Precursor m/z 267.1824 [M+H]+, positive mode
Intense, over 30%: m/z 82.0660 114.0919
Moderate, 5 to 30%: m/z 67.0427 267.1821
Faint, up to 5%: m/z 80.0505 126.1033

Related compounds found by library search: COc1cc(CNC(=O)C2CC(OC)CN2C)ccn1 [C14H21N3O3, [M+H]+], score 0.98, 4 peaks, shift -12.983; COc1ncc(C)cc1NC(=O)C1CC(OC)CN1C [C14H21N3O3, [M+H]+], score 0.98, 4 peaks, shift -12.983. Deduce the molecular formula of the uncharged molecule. C13H22N4O2. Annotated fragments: 114.0919 C6H12NO+; 82.0660 C5H8N+; 67.0427 C4H5N+. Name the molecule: (2S,4S)-N-(3-ethyl-1-methyl-1H-pyrazol-4-yl)-4-methoxy-1-methylpyrrolidine-2-carboxamide. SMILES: CCc1nn(C)cc1NC(=O)C1CC(OC)CN1C. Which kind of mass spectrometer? Bruker timsTOF Pro 2. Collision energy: 20/40/60 eV combined. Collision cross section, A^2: 163.4.
